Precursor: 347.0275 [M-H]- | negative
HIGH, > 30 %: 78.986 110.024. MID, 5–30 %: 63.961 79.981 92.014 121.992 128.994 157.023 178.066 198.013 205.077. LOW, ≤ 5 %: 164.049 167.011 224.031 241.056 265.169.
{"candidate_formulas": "C13H14ClFN2O4S (+0.3 ppm), C12H14FN2O5PS (+0.8 ppm), C17H8N4O3S (+8.8 ppm), C9H18FN2O5PS2 (-8.9 ppm); 136 CHNOPSFCl formulas within 10 ppm", "formula": "C13H14ClFN2O4S", "rdbe": "7", "smiles": "CN(Cc1ccc(F)cc1Cl)C(=O)C1CS(=O)(=O)CC(=O)N1", "instrument": "Bruker timsTOF Pro 2", "collision_energy": "40 eV", "ccs": "192.6"}
